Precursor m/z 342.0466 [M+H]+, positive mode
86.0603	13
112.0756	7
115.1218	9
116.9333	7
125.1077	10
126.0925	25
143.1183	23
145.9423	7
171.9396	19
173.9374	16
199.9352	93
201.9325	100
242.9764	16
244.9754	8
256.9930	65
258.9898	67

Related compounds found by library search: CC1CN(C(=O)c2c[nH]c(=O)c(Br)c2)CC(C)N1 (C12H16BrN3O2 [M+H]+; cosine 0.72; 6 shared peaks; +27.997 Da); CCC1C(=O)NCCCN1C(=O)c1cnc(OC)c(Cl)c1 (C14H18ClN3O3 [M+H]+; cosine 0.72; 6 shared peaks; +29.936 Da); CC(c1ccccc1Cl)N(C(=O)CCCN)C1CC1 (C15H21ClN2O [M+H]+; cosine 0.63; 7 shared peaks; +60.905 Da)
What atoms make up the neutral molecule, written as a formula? C13H16BrN3O3
Formula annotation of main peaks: 256.9930 C9H10BrN2O2+, 242.9764 C8H8BrN2O2+, 199.9352 C6H3BrNO2+, 171.9396 C5H3BrNO+, 143.1183 C7H15N2O+, 126.0925 C7H12NO+, 125.1077 C7H13N2+, 86.0603 C4H8NO+
To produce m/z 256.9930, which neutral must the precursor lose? C4H7NO
Count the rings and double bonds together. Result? 7
Title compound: 4-(5-bromo-6-oxo-1,6-dihydropyridine-3-carbonyl)-1,3,3-trimethylpiperazin-2-one
Structure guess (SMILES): O=c1[nH]cc(C(=O)N2CCN(C)C(=O)C2(C)C)cc1Br
Instrument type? Bruker timsTOF Pro 2
CE: 40 eV
Collision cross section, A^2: 171.6
